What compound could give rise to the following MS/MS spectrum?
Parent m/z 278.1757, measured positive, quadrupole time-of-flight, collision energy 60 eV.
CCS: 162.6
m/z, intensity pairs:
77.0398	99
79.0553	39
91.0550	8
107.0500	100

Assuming [M+H]+, what neutral mass results? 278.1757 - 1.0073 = 277.1684 Da.
9 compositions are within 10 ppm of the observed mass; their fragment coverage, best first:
C13H24FNO4 -1.9 ppm, 100%
C16H23NO3 +2.3 ppm, 100%
C9H20FN7O2 +7.8 ppm, 100%
C14H20FN5 -6.7 ppm, 59%
Coverage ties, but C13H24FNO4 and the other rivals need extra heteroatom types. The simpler C16H23NO3 is right (+2.3 ppm; RDBE 6).
Interpreting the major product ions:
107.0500 C7H7O+, loss of C9H17NO2
91.0550 C7H7+, loss of C9H17NO3; benzyl/tropylium
79.0553 C6H7+, loss of C10H17NO3
77.0398 C6H5+, loss of C10H19NO3; phenyl
Fragment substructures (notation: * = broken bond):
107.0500 *Cc1ccccc1O*
91.0550 *Cc1ccccc1*
79.0553 *c1ccccc1*
77.0398 *c1ccccc1*
The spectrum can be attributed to rac-(3R,4R)-4-methyl-1-{[2-(propan-2-yloxy)phenyl]methyl}pyrrolidine-3-carboxylic acid, C16H23NO3, CC(C)Oc1ccccc1CN1CC(C)C(C(=O)O)C1.
